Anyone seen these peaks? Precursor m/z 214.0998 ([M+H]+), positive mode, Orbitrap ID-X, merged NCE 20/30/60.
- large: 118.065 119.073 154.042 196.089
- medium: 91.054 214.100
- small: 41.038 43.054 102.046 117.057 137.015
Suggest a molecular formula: C11H16ClNO
Q: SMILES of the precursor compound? CC(C)NCC(O)c1ccccc1Cl
Substance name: Clorprenaline
